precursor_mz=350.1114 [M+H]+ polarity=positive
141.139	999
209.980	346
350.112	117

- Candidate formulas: C15H19N5OS2 (+2.9 ppm), C11H24FNO6S2 (+3.5 ppm), C9H22Cl2FN7S (+6.5 ppm), C15H13F6N3 (+7.9 ppm); 88 CHNOPSFCl formulas within 10 ppm
- From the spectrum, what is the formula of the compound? C15H19N5OS2
- rdbe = 9
- Moieties: tertiary amine, urea, piperidine, piperazine, thiophene
- Assigned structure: O=C(Nc1nnc(-c2ccsc2)s1)N1CCN2CCCCC2C1
- Instrument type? Bruker timsTOF Pro 2
- CE: 20 eV
- Collision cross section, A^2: 188.2
